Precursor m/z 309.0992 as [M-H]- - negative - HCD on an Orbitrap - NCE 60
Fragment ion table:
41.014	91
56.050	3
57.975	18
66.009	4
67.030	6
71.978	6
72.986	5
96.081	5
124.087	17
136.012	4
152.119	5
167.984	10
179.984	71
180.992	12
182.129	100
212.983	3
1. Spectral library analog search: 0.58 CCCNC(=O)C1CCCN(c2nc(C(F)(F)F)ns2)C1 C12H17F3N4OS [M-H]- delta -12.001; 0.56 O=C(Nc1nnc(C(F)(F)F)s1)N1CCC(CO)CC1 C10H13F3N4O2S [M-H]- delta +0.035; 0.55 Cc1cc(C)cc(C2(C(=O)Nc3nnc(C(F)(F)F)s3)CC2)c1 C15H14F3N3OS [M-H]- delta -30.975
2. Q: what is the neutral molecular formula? C11H17F3N4OS
3. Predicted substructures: tertiary amine, morpholine, trifluoromethyl
4. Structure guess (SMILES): CC1(C)CN(CCNc2nc(C(F)(F)F)ns2)CCO1
